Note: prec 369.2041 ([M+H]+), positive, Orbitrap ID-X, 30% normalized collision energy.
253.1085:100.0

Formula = C19H24N6O2
Fragments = 253.1085 C14H13N4O+
Smiles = C1CN(Cc2ccn3ncnc(Nc4cccc(OC)c4)c23)CC(O)C1N
